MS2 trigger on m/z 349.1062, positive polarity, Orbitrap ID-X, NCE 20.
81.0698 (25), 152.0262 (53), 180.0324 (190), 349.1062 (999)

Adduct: [M+H]+
Formula: C16H17ClN4O3
Smiles: O=C(NC1CCC(C(=O)O)CC1)c1cnnn1-c1ccccc1Cl
